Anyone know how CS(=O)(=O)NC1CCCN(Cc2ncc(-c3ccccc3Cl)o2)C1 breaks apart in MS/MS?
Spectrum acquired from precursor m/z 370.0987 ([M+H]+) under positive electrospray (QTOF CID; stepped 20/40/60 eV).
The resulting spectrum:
70.0656:2 84.0813:9 96.0813:3 101.0393:3 102.0469:4 108.0121:2 111.0922:9 137.0157:46 138.9948:4 148.0435:3 180.0216:7 191.0853:100 192.0215:37 275.0953:2 370.0996:46
CCS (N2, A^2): 185.1
